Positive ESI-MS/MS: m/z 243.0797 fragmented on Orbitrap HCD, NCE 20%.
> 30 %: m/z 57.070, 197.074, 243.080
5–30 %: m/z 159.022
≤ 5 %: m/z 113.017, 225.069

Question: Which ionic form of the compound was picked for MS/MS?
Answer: [M+H]+
Question: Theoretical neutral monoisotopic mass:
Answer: 242.0725
Question: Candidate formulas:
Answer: C10H14N2O3S (-0.4 ppm), C18H10O (-3.1 ppm), C5H15ClN6OS (+3.2 ppm); 12 CHNOPSFCl formulas within 5 ppm
Question: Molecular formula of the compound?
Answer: C10H14N2O3S
Question: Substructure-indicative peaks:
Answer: 57.070 = butyl cation
Question: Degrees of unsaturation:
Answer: 5
Question: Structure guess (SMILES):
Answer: CC(C)(C)C(=O)Nc1nc(CC(=O)O)cs1
